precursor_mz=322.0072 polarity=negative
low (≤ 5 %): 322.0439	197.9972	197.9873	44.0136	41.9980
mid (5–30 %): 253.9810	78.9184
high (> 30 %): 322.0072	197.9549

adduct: [M-H]-
neutral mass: 323.0157
formula: C14H14BrNO3
precursor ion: C14H13BrNO3-
fragments: 253.9810 C10H9BrNO2-; 197.9549 C7H5BrNO-; 78.9184 Br-
diagnostic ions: 78.9184 = bromide
rdbe: 8
smiles: O=C(NCCC(O)c1ccoc1)c1cccc(Br)c1
instrument: Orbitrap ID-X
collision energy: NCE 20%
